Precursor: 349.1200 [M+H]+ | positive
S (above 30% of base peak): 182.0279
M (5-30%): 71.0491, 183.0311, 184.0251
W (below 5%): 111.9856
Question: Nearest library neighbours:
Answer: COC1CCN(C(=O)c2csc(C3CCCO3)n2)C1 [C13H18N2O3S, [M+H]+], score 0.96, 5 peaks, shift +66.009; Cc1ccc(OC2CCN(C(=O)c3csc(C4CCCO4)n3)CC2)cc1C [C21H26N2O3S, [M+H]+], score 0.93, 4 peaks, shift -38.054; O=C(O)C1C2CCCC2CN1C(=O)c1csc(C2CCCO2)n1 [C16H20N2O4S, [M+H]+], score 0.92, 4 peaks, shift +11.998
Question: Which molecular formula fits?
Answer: C15H19F3N2O2S
Question: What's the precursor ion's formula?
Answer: C15H20F3N2O2S+
Question: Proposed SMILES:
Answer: O=C(NC(C1CCCC1)C(F)(F)F)c1csc(C2CCCO2)n1
Question: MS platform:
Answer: Bruker timsTOF Pro 2
Question: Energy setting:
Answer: 40 eV
Question: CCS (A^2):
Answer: 181.5
